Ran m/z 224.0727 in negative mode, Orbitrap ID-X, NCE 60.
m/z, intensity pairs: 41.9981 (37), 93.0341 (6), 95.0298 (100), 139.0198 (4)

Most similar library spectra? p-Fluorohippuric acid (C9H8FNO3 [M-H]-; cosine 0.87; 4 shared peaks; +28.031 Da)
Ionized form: [M-H]-
Formula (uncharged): C11H12FNO3
Resolved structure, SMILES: CC(C)(NC(=O)c1ccc(F)cc1)C(=O)O
